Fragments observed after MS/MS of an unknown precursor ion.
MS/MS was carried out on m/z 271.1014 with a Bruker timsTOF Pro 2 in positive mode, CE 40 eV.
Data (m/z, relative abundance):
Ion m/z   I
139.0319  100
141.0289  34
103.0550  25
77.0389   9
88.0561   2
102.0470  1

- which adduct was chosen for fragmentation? [M+H]+
- MolecularFormula: C13H16ClFN2O
- Translate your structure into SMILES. c1(CN2CC(F)CC2C(N)=O)ccc(C)c(Cl)c1
- Any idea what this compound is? (2S,4R)-1-[(3-chloro-4-methylphenyl)methyl]-4-fluoropyrrolidine-2-carboxamide
